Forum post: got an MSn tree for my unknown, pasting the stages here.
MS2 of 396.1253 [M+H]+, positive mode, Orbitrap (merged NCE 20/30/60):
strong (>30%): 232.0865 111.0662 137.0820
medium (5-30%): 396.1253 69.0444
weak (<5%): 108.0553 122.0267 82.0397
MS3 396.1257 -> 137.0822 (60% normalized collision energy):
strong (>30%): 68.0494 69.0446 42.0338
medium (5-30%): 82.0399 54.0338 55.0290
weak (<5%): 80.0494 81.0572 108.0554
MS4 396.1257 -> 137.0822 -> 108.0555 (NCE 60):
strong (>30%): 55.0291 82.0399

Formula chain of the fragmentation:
C17H23ClN5O2S+ -(C11H14ClNO2S)-> C6H9N4+ -(CH3N)-> C5H6N3+
{"formula": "C17H22ClN5O2S", "smiles": "c1(C(C)NS(C)(=O)=O)nnc(N2CC=C(c3cccc(Cl)c3)CC2)n1C"}
